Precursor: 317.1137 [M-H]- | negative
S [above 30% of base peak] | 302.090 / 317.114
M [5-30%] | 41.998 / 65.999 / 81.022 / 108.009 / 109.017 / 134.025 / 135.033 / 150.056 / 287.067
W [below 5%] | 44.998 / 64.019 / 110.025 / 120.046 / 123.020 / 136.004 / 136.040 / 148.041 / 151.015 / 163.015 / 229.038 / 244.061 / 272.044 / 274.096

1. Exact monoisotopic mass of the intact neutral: 318.1216
2. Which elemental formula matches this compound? C16H18N2O5
3. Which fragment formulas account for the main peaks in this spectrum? 302.090 C15H14N2O5-; 287.067 C14H11N2O5-; 150.056 C8H8NO2-; 135.033 C7H5NO2-; 109.017 C5H3NO2-; 108.009 C5H2NO2-; 81.022 C4H3NO-; 41.998 CNO-
4. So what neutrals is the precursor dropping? CH3 (a methyl radical) to 302.090
5. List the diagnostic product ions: 41.998 = cyanate
6. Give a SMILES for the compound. COc1ccc(CNC(=O)c2cc(=O)c(OC)c[nH]2)cc1OC
7. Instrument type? Orbitrap ID-X, MSn scans merged into one pseudo-MS2
8. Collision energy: merged NCE 20/30/40/60
